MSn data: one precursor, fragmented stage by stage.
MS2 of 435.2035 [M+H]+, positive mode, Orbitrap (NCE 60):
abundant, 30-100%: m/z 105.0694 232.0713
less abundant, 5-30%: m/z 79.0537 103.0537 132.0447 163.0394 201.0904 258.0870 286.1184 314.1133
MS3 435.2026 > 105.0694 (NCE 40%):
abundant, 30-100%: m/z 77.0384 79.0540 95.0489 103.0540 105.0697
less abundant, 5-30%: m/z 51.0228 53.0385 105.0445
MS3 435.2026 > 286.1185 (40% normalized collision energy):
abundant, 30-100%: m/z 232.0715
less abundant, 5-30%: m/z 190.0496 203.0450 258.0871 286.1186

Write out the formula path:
C24H27N4O4+ -(C16H18N4O4)-> C8H9+
C24H27N4O4+ -(C9H11NO)-> C15H16N3O3+
1. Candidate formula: C24H26N4O4
2. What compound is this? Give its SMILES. COC(=O)c1ccc2c(=O)n(CCc3ccccc3)c(N3CCC(C(N)=O)CC3)nc2c1
3. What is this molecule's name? METHYL 2-(4-CARBAMOYLPIPERIDIN-1-YL)-4-OXO-3-(2-PHENYLETHYL)-3,4-DIHYDROQUINAZOLINE-7-CARBOXYLATE
